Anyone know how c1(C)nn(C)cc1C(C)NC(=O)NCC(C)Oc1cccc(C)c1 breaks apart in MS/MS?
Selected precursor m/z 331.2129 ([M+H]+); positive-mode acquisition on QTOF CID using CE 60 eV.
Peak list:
S (>30%): 123.092
M (5-30%): 97.076, 82.065, 80.050, 70.029, 67.042, 108.068, 121.077, 95.060, 107.061
W (<5%): 81.057, 138.103
Collision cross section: 177.7
